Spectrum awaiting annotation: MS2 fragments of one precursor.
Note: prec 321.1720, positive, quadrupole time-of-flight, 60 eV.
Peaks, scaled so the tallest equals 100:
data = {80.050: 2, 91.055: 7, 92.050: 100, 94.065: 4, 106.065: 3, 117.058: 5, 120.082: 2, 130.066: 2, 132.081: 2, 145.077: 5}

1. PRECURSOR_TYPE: [M+H]+
2. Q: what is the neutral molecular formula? C19H20N4O
3. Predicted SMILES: n1oc(CN(Cc2cccnc2)C2CC2)nc1-c1cccc(C)c1
